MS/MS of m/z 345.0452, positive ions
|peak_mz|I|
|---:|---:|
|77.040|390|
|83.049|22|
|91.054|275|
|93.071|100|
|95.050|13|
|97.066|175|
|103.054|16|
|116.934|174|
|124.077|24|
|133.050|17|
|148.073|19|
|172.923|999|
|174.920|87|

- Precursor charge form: [M+H]+
- Molecular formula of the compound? C13H17BrN2O4
- What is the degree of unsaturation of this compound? 6
- What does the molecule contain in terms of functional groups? amide, furan, aryl bromide
- Can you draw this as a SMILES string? NC(=O)CC(NC(=O)c1ccc(Br)o1)C1CCOCC1
- Instrument: Bruker timsTOF Pro 2
- Collision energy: 60 eV
- CCS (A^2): 170.7
